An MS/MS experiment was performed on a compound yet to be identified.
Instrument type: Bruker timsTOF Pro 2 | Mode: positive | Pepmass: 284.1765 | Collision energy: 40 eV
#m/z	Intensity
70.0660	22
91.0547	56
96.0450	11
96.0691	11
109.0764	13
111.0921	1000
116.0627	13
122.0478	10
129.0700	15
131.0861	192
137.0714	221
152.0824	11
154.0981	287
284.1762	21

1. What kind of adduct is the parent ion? [M+H]+
2. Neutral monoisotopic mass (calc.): 283.1685
3. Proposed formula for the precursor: C17H22N3O+
4. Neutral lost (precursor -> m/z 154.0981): C10H10
5. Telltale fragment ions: 91.0547 = benzyl/tropylium
6. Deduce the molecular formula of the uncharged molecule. C17H21N3O
7. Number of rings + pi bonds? 9
8. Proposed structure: Cc1nn(C)c(C)c1C(=O)NC1CCCc2ccccc21
9. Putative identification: 1,3,5-trimethyl-N-(1,2,3,4-tetrahydronaphthalen-1-yl)-1H-pyrazole-4-carboxamide
